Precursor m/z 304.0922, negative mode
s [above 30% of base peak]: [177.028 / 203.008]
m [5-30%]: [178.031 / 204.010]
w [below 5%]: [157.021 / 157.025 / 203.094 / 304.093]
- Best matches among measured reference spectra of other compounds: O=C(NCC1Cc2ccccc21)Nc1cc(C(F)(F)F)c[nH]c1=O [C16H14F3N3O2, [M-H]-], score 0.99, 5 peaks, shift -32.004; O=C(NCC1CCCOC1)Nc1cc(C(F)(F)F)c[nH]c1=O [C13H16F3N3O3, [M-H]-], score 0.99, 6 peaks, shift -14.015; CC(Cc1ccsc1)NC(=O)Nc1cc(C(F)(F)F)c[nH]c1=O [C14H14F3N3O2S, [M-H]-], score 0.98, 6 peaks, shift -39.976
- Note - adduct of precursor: [M-H]-
- Based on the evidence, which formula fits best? C12H14F3N3O3
- Structure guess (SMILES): O=C(NCC1CCOC1)Nc1cc(C(F)(F)F)c[nH]c1=O
- Proposed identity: 1-[2-oxo-5-(trifluoromethyl)-1,2-dihydropyridin-3-yl]-3-[(oxolan-3-yl)methyl]urea
- Instrument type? Bruker timsTOF Pro 2
- Energy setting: 20 eV
- Collision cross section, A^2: 164.9
